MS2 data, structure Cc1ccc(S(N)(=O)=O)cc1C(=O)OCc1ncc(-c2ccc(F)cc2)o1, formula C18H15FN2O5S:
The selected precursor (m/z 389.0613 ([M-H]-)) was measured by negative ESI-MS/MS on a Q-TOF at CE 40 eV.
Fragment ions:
170.0282:100[C7H8NO2S-] 198.0235:64[C8H8NO3S-] 162.0361:61[C9H5FNO-] 79.9814:42[H2NO2S-] 120.0258:34 323.0496:29[C17H11N2O3S-] 169.0205:27 214.0177:20[C8H8NO4S-] 134.0613:19 226.0180:15[C9H8NO4S-] 105.0586:11 65.9986:3[C3NO-]
Ion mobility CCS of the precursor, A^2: 187.1
